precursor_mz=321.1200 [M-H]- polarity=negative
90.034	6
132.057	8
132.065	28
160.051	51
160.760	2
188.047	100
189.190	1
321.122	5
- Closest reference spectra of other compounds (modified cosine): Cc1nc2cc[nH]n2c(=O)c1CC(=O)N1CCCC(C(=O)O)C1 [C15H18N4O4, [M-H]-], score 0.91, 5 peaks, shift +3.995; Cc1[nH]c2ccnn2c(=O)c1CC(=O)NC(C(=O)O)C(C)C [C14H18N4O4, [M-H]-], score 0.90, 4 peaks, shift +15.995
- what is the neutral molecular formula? C14H18N4O5
- Fragment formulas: 188.047 C9H6N3O2-; 160.051 C8H6N3O-; 132.065 C5H10NO3-
- Which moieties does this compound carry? carboxylic acid, amide, methoxy, pyrazole, pyrimidine
- Candidate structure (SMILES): COCCN(CC(=O)O)C(=O)Cc1c(C)[nH]c2ccnn2c1=O
- Instrument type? Bruker timsTOF Pro 2
- CE: stepped 20/40/60 eV
- Collision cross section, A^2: 169.4
